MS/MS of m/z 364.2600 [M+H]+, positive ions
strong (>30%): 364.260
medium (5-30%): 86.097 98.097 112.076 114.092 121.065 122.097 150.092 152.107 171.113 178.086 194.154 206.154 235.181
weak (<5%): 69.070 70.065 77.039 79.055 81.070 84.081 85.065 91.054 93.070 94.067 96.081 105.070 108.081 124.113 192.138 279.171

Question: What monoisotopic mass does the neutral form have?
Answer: 363.2522
Question: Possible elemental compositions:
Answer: C20H33N3O3 (+1.5 ppm), C17H34FN3O4 (-1.7 ppm), C17H37N3O3S (-7.8 ppm), C18H32F3N3O (+8.2 ppm); 17 CHNOPSFCl formulas within 10 ppm
Question: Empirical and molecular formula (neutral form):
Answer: C20H33N3O3
Question: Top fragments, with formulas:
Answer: 235.181 C14H23N2O+; 194.154 C12H20NO+; 152.107 C9H14NO+; 150.092 C9H12NO+; 121.065 C8H9O+; 114.092 C6H12NO+; 112.076 C6H10NO+; 98.097 C6H12N+
Question: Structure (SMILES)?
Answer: O=C(CN1CCC2(CC1)CC2C(=O)N1CCCCC1)NCC1CCCO1
Question: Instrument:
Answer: Bruker timsTOF Pro 2
Question: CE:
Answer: stepped 20/40/60 eV
Question: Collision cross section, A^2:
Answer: 196.0
